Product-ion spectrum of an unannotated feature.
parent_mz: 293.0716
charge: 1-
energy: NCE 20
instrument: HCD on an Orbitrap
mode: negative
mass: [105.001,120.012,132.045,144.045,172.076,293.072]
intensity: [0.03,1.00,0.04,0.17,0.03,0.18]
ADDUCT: [M-H]-
FORMULA: C12H14N4O3S
GROUPS: phenol; sulfonamide; benzene ring
SMILES: O=S(=O)(NCc1cn(-c2ccc(O)cc2)nn1)C1CC1
